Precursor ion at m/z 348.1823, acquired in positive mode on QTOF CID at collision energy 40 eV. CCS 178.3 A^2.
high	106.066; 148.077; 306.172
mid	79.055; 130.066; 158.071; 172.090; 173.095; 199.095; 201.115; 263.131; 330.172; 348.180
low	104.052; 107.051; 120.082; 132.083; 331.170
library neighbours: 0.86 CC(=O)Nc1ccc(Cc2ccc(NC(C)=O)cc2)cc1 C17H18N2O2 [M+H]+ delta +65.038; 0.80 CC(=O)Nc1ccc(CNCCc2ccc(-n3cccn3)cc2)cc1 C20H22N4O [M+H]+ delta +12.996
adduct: [M+H]+
candidate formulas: C20H21N5O (+1.2 ppm), C20H29NS2 (+2.5 ppm), C18H26N3O2P (-3.6 ppm); 40 CHNOPSFCl formulas within 10 ppm
formula: C20H21N5O
fragments: 201.115 C11H13N4+; 172.090 C10H10N3+; 148.077 C9H10NO+; 130.066 C9H8N+; 106.066 C7H8N+
smiles: n12c(nnc1-c1ccccc1)CN(Cc1cccc(NC(C)=O)c1)CC2
